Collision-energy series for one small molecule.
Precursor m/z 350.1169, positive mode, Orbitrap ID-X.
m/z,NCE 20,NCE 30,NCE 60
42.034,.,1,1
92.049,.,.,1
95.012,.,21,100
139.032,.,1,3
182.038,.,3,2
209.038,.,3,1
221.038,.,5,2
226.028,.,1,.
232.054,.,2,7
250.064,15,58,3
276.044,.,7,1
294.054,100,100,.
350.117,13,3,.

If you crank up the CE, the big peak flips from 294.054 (C12H12N3O4S+) to 95.012 (C5H3O2+).
State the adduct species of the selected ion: [M+H]+
Composition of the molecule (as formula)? C16H19N3O4S
Proposed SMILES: CC(C)(C)OC(=O)N1CCc2nc(NC(=O)c3ccoc3)sc2C1
